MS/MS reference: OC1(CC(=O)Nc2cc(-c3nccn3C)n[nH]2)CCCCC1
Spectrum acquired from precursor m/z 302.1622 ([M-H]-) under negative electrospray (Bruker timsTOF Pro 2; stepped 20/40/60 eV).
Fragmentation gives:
Ion m/z	RA	Ion
107.035	3
118.040	3	C6H4N3-
147.055	16
162.078	100	C7H8N5-
204.089	76	C9H10N5O-
302.161	11	C15H20N5O2-
